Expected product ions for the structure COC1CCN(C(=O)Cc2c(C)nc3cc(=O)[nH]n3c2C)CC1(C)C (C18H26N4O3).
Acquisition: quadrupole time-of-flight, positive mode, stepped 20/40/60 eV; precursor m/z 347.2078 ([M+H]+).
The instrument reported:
347.209	100 "C18H27N4O3+"
315.183	2 "C17H23N4O2+"
204.077	18 "C10H10N3O2+"
178.098	12 "C9H12N3O+"
176.083	67 "C9H10N3O+"
163.074	2
149.095	5
148.087	7 "C8H10N3+"
122.084	3
121.077	5
112.113	7 "C7H14N+"
94.065	3 "C6H8N+"
CCS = 188.1
